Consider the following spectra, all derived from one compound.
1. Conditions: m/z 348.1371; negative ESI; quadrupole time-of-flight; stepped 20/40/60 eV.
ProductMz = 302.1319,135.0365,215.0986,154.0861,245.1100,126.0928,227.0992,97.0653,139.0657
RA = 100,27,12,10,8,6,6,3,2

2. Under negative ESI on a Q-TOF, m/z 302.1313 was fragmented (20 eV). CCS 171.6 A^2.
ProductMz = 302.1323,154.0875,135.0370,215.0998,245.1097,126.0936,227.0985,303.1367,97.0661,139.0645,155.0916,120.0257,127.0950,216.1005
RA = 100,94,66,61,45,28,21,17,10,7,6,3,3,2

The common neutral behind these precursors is 303.1389 from 348.1371 as [M+HCOO]-, 303.1386 from 302.1313 as [M-H]-.
Formula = C16H18FN3O2
Fragments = from the [M+HCOO]- precursor, 302.1319 C16H17FN3O2-, 245.1100 C14H14FN2O-, 215.0986 C13H12FN2-, 154.0861 C8H12NO2-, 135.0365 C7H4FN2-
Smiles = CNC(=O)C12CCOCC1CN(c1cccc(F)c1C#N)C2
Name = (3aR,7aR)-2-(2-cyano-3-fluorophenyl)-N-methyl-octahydropyrano[3,4-c]pyrrole-7a-carboxamide
